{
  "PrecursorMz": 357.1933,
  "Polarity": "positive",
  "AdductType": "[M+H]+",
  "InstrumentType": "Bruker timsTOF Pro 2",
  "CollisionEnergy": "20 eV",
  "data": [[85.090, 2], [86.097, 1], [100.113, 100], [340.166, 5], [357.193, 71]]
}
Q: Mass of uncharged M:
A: 356.1848
Q: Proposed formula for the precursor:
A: C19H25N4O3+
Q: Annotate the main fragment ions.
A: 340.166 C19H22N3O3+, 100.113 C6H14N+
Q: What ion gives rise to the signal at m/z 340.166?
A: C19H22N3O3+
Q: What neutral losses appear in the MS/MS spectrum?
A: H3N (ammonia) to 340.166
Q: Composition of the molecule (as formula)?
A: C19H24N4O3
Q: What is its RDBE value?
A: 10
Q: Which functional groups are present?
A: amide; tertiary amine; benzene ring; pyridine
Q: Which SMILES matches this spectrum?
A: CC(C)C(C(=O)Nc1ccc(Oc2cccc(C(N)=O)c2)nc1)N(C)C
Q: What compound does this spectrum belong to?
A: 3-({5-[(2R)-2-(dimethylamino)-3-methylbutanamido]pyridin-2-yl}oxy)benzamide
